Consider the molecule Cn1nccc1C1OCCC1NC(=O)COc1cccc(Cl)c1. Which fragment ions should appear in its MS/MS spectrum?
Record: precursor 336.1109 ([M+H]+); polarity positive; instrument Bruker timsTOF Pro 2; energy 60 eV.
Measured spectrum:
big peaks (above 30% of base peak)	83.0611 [C4H7N2+], 95.0613 [C5H7N2+], 111.0002 [C6H4Cl+]
mid-size peaks (5-30%)	75.0233 [C6H3+], 77.0391 [C6H5+], 109.0406, 113.0159 [C6H6Cl+], 121.0769 [C7H9N2+], 138.0674, 139.0743, 141.0107 [C7H6ClO+], 151.0872 [C8H11N2O+]
Collision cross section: 176.0
